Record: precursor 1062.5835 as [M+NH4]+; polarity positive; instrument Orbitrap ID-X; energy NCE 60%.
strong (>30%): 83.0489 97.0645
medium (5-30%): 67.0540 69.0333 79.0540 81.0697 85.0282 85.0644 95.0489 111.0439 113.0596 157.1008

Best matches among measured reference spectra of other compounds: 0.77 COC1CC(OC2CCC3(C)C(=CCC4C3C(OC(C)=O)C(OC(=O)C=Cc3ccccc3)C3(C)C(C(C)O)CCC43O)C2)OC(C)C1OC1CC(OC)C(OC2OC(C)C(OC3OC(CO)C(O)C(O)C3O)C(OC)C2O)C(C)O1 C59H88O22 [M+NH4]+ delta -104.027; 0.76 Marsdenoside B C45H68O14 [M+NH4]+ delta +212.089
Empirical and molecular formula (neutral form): C52H84O21
Formula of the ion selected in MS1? C52H88NO21+
Peak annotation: 97.0645 C6H9O+, 85.0282 C4H5O2+, 83.0489 C5H7O+
Which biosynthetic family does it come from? Terpenoids / Steroids / Pregnane steroids
Tentative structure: CC=C(C)C(=O)OC1C(C)OC(OC2C(C)OC(OC3CCC4(C)C(=CCC5C4CCC4(C)C(C(C)OC6OC(COC7OC(CO)C(O)C(O)C7O)C(O)C(O)C6O)CCC54O)C3)CC2OC)C(O)C1OC
Common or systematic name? Hoodigoside O
